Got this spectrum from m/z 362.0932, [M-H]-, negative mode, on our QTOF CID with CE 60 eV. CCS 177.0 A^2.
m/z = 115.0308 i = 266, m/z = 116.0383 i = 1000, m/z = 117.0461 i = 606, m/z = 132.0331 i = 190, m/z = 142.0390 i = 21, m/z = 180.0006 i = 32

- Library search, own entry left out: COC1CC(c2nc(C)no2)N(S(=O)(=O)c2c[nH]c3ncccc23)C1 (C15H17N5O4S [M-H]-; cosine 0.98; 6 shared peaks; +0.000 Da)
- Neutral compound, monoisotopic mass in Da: 363.1001
- Candidate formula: C15H17N5O4S
- Annotate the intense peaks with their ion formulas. 117.0461 C7H5N2-, 116.0383 C7H4N2-, 115.0308 C7H3N2-
- Contained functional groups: alcohol; sulfonamide; pyridine; pyrrolidine
- Molecular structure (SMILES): CCc1noc(C2CC(O)CN2S(=O)(=O)c2c[nH]c3ncccc23)n1
